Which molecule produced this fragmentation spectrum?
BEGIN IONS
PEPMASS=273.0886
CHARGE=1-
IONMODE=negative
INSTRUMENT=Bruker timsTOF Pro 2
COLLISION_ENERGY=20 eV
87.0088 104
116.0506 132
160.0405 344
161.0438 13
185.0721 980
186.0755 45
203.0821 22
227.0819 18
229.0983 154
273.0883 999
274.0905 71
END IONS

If [M-H]- is correct, the neutral compound is 273.0886 + 1.0073 = 274.0959 Da.
There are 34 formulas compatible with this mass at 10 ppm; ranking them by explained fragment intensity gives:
C6H16ClFN6O3 +0.8 ppm, 91%
C14H14N2O4 +1.9 ppm, 91%
C8H15N6O3P +5.7 ppm, 87%
C12H11FN6O -7.2 ppm, 59%
Parsimony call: C14H14N2O4 (+1.9 ppm, RDBE 9) beats C6H16ClFN6O3, which covers the fragments equally but needs more heteroatom kinds.
My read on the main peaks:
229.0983 C13H13N2O2-, loss of carbon dioxide (CO2)
185.0721 C11H9N2O-, loss of C3H4O3
116.0506 C8H6N-, loss of C6H7NO4
87.0088 C3H3O3-, loss of C11H10N2O
The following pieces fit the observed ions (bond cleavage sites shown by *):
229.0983 *C1CN(C(=O)c2cc3ccccc3[nH]2)CCO1
116.0506 *c1cc2ccccc2[nH]1
The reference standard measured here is 4-(1H-indole-2-carbonyl)morpholine-2-carboxylic acid, C14H14N2O4, O=C(O)C1CN(C(=O)c2cc3ccccc3[nH]2)CCO1.
